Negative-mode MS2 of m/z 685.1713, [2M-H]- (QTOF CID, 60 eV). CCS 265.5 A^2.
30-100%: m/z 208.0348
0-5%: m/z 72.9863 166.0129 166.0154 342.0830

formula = C16H14FN5OS
fragments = 208.0348 C9H7FN3S-
smiles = n1nc(NC(=O)NCc2ccccn2)sc1Cc1ccc(F)cc1
name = 3-{5-[(4-fluorophenyl)methyl]-1,3,4-thiadiazol-2-yl}-1-[(pyridin-2-yl)methyl]urea
